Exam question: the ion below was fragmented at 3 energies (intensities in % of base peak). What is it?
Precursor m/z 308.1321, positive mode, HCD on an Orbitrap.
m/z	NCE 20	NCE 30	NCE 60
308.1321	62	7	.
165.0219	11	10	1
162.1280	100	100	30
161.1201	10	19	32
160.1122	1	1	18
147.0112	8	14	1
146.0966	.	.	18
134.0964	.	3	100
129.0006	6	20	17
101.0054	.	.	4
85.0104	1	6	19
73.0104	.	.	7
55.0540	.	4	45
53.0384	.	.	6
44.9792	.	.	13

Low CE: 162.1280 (C11H16N+) most intense. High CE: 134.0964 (C9H12N+) most intense.
{"adduct": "[M+H]+", "fragments": "162.1280 C11H16N+, 161.1201 C11H15N+, 160.1122 C11H14N+, 147.0112 C5H7O3S+, 146.0966 C10H12N+, 134.0964 C9H12N+, 129.0006 C5H5O2S+, 85.0104 C4H5S+", "formula": "C16H21NO3S", "smiles": "Cc1cc(C)c2c(c1)N(C(=O)C1CCS(=O)(=O)C1)CCC2"}
